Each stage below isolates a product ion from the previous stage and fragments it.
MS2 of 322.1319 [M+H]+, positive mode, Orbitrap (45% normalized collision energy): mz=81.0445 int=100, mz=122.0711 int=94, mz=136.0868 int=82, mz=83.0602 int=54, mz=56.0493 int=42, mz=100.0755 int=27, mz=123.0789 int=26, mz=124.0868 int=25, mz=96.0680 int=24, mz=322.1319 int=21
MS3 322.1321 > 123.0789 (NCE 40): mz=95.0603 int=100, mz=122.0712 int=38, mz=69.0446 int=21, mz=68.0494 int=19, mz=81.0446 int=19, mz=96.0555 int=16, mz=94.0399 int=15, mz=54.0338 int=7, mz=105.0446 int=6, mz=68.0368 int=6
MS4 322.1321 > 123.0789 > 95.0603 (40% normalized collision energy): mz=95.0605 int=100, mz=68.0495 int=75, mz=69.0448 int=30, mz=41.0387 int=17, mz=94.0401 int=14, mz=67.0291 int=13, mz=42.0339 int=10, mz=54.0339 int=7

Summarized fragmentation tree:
C16H21ClN3O2+ -(C10H12ClO2)-> C6H9N3+ -(CH2N)-> C5H7N2+
Question: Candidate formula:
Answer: C16H20ClN3O2
Question: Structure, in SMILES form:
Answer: Cc1ccc(Cl)c(OCC(O)CN2CCn3cncc3C2)c1
